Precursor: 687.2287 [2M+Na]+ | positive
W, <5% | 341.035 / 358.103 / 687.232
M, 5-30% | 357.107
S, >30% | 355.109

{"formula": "C17H20N2O3S", "fragments": "355.109 C17H20N2NaO3S+", "instrument": "Bruker timsTOF Pro 2", "collision_energy": "20 eV", "ccs": "235.7"}
